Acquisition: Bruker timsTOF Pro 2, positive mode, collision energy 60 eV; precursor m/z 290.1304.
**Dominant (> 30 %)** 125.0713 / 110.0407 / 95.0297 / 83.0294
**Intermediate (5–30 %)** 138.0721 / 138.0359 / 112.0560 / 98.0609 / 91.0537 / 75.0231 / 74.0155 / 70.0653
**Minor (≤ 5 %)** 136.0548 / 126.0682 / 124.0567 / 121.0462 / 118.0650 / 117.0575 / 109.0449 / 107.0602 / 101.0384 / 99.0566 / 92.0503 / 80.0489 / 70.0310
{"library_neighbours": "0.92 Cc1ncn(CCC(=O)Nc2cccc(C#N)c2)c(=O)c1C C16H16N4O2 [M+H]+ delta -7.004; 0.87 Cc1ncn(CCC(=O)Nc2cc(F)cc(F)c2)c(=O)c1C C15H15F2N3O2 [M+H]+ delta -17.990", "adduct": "[M+H]+", "neutral_mass": "289.1227", "formula": "C15H16FN3O2", "fragments": "138.0721 C8H9FN+; 138.0359 C7H5FNO+; 125.0713 C6H9N2O+; 112.0560 C6H7FN+; 110.0407 C6H5FN+; 107.0602 C6H7N2+; 95.0297 C6H4F+; 75.0231 C6H3+", "groups": "amide; benzene ring; pyrimidine; aryl fluoride", "smiles": "c1cc(F)cc(NC(=O)CCn2cnc(C)c(C)c2=O)c1"}
